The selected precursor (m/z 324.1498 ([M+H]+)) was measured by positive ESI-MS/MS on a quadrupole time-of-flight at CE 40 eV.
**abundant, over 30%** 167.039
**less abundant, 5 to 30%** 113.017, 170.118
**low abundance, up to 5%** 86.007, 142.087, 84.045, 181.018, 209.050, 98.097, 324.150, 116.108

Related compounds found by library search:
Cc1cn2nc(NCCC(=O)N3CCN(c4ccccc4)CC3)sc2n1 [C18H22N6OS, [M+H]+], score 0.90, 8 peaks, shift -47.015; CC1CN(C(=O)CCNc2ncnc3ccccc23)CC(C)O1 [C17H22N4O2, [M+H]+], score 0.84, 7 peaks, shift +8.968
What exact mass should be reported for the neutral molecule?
323.1416
Provide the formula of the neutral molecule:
C14H21N5O2S
Which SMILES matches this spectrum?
Cc1cn2nc(NCCC(=O)N3CC(C)OC(C)C3)sc2n1
Library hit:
1-(2,6-dimethylmorpholin-4-yl)-3-({6-methylimidazo[2,1-b][1,3,4]thiadiazol-2-yl}amino)propan-1-one
